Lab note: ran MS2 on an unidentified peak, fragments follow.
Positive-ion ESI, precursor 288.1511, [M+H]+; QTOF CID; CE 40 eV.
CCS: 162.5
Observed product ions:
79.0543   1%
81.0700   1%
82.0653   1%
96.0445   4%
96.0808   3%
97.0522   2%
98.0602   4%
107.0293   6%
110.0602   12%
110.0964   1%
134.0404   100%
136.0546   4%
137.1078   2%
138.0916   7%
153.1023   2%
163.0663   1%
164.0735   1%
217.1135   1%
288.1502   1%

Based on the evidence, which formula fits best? C16H18FN3O
Annotated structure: CN1CC2C(CCCN2Cc2ccc(F)cc2C#N)C1=O
